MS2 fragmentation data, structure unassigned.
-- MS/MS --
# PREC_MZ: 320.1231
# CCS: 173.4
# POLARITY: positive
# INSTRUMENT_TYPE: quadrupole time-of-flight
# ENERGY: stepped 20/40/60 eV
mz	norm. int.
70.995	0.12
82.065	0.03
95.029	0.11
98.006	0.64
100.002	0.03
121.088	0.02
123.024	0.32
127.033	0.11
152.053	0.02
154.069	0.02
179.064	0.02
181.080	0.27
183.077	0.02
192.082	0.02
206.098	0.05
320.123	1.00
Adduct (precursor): [M+H]+. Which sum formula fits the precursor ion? C16H19FN3OS+. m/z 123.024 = C7H4FO+. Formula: C16H18FN3OS. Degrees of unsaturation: 9. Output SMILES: O=C(NC1CCN(Cc2cscn2)CC1)c1ccc(F)cc1.
